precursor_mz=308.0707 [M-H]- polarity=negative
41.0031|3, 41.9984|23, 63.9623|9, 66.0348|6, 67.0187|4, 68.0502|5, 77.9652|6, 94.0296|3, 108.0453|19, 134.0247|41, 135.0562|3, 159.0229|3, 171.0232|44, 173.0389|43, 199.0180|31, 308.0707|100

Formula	C13H15N3O4S
Smiles	CC1=NS(=O)(=O)NC(C)=C1CC(=O)Nc1cccc(O)c1
Instrument	Orbitrap ID-X, MSn scans merged into one pseudo-MS2
Collision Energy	stepped or merged NCE 20/40/45/60
